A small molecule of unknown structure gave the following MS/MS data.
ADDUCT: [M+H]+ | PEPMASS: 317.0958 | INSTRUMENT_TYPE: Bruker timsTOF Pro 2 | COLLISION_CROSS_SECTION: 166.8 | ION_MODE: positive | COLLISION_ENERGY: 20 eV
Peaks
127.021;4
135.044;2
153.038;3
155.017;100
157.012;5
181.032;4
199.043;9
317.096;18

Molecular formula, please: C16H16N2O3S. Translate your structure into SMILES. CCOc1ccc(C)cc1S(=O)(=O)n1cnc2ccccc21.
